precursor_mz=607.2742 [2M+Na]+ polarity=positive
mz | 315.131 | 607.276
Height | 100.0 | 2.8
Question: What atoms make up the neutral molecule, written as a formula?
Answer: C15H20N2O4
Question: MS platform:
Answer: Bruker timsTOF Pro 2
Question: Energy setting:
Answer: stepped 20/40/60 eV
Question: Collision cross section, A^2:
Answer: 254.9
